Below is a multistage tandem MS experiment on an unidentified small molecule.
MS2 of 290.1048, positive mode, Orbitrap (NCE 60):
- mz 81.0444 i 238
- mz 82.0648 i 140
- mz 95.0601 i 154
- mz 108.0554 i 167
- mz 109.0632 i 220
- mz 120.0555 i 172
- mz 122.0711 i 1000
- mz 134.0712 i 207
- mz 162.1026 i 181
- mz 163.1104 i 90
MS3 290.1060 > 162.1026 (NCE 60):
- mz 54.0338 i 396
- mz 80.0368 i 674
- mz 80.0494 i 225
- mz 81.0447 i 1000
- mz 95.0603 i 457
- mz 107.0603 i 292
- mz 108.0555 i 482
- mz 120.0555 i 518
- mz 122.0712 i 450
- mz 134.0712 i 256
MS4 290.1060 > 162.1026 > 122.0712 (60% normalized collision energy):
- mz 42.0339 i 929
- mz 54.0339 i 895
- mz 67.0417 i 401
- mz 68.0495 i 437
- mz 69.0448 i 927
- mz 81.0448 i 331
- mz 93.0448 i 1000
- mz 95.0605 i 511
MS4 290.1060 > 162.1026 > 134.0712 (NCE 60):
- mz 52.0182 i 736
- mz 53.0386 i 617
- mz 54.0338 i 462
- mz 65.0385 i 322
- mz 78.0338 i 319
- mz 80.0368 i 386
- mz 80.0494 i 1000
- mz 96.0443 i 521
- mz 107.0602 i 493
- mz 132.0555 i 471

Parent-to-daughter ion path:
C15H17ClN3O+ -(C6H5ClO)-> C9H12N3+ -(C3H4)-> C6H8N3+
C15H17ClN3O+ -(C6H5ClO)-> C9H12N3+ -(C2H4)-> C7H8N3+
- What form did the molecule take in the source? [M+H]+
- What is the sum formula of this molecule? C15H16ClN3O
- SMILES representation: Clc1ccccc1OC1CCN(c2cnccn2)CC1
